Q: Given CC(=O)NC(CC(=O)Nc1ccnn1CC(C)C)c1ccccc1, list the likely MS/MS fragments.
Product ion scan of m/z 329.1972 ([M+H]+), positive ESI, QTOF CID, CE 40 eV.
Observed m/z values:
# s, >30%
84.0557 106.0653 110.0351 131.0495 140.1187
# m, 5-30%
79.0539 103.0542 105.0700 136.0512 148.0762 166.0984 172.0878 196.0872 214.0976 228.1498
# w, <5%
77.0387 108.0555 138.1034 182.1296 270.1603
